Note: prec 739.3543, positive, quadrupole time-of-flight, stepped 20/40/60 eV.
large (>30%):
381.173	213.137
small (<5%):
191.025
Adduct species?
[2M+Na]+
What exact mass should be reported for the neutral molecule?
358.1827
What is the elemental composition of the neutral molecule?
C19H26N4OS
Report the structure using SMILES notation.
CC(C)c1cnc(NC(=O)N2CCCN(Cc3ccccc3)CC2)s1
Best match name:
4-benzyl-N-[5-(propan-2-yl)-1,3-thiazol-2-yl]-1,4-diazepane-1-carboxamide
